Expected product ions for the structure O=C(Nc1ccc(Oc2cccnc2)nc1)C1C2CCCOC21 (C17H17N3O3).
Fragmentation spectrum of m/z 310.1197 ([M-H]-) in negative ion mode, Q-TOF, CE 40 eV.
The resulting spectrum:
strong (>30%): 108.033 186.068
medium (5-30%): 69.035 135.020 159.056 212.047 232.085 280.109 310.119
weak (<5%): 93.035 94.030 107.026 143.062 214.061 282.088
CCS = 183.4
